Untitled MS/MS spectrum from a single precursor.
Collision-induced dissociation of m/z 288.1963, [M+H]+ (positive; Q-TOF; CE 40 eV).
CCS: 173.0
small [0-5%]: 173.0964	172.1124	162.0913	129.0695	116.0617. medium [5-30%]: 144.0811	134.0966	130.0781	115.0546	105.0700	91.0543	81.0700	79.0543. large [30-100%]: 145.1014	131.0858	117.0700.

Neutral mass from [M+H]+: 288.1963 - 1.0073 = 287.1890 Da.
Note: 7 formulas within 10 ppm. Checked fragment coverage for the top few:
C11H25N7S -0.7 ppm, 19%
C18H25NO2 +1.7 ppm, 97%
C11H22FN7O +7.1 ppm, 27%
The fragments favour C18H25NO2 (+1.7 ppm; RDBE 7).
Explaining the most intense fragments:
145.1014 C11H13+, loss of C7H13NO2
144.0811 C10H10N+, loss of C8H16O2
134.0966 C9H12N+, loss of C9H14O2
131.0858 C10H11+, loss of C8H15NO2
117.0700 C9H9+, loss of C9H17NO2
105.0700 C8H9+, loss of C10H17NO2
91.0543 C7H7+, loss of C11H19NO2
81.0700 C6H9+, loss of C12H17NO2
79.0543 C6H7+, loss of C12H19NO2
Cleaved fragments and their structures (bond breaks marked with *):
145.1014 *C1(c2cccc(C)c2)CCC1
131.0858 *c1cccc(C2(*)CCC2)c1
91.0543 *c1cccc(C)c1
81.0700 *C1CCC(*)CC1
Conclusion: N-(4-hydroxycyclohexyl)-1-(3-methylphenyl)cyclobutane-1-carboxamide, C18H25NO2, Cc1cccc(C2(C(=O)NC3CCC(O)CC3)CCC2)c1.
